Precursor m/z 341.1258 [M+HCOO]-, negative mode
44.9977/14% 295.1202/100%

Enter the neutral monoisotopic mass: 296.1273
Anyone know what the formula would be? C16H16N4O2
Formula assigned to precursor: C17H17N4O4-
Molecular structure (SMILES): CCn1cc(C(=O)Nc2cc(-c3ncco3)ccc2C)cn1
Name: 1-ethyl-N-[2-methyl-5-(1,3-oxazol-2-yl)phenyl]-1H-pyrazole-4-carboxamide
Instrument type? Orbitrap ID-X
Which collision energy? 15% (normalized)
